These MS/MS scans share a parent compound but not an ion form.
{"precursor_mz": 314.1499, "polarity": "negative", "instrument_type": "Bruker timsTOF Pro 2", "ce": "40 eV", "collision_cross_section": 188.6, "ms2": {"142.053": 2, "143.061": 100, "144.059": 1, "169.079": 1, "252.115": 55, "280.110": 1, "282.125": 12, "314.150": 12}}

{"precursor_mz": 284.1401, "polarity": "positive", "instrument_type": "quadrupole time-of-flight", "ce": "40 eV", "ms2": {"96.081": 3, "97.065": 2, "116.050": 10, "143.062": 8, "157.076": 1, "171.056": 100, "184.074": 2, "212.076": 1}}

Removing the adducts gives 315.1572 from 314.1499 as [M-H]-, 315.1590 from 284.1401 as [M+H-CH3OH]+.
{"formula": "C17H21N3O3", "fragments": "from the [M-H]- precursor, 282.125 C16H16N3O2-, 252.115 C15H14N3O-, 143.061 C9H7N2-", "smiles": "COC1(CNC(=O)c2c[nH]c(-c3ccccc3)n2)CCOCC1"}
